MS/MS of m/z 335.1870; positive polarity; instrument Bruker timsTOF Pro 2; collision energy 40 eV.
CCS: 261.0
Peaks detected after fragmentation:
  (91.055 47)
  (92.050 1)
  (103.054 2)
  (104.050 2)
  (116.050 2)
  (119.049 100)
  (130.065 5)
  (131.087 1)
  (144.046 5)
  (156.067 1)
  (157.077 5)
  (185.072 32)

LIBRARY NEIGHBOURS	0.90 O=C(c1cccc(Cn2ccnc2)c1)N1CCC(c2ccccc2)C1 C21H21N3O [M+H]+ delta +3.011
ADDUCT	[M+H]+
FORMULA	C20H22N4O
DIAGNOSTIC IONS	91.055 = benzyl/tropylium
SMILES	CC(C)N(Cc1ccccn1)C(=O)c1cccc(Cn2ccnc2)c1
